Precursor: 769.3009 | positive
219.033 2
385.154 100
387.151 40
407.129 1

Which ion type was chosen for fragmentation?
[2M+H]+
Identify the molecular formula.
C19H21ClN6O
From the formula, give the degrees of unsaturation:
12
Instrument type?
Bruker timsTOF Pro 2
Which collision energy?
40 eV
CCS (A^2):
263.7
